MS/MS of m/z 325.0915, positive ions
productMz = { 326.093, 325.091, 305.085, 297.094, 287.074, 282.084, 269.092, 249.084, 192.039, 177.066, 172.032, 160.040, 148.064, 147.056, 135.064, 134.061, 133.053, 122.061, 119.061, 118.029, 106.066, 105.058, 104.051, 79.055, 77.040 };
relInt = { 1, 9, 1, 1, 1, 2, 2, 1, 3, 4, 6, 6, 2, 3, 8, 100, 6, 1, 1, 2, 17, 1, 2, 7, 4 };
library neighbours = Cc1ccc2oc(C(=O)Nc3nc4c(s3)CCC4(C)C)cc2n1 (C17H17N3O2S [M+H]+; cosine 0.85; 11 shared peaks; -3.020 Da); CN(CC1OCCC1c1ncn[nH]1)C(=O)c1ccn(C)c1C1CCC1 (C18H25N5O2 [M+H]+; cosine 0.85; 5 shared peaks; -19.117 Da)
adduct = [M+H]+
neutral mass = 324.0834
formula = C14H11F3N4O2
fragments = 192.039 C6H5F3N3O+; 177.066 C9H9N2O2+; 160.040 C9H6NO2+; 106.066 C7H8N+
rdbe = 10
smiles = Cc1ccc2oc(C(=O)Nc3[nH]nc(C(F)(F)F)c3C)cc2n1
name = 5-methyl-N-[4-methyl-3-(trifluoromethyl)-1H-pyrazol-5-yl]furo[3,2-b]pyridine-2-carboxamide
instrument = Bruker timsTOF Pro 2
collision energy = 40 eV
ccs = 176.5
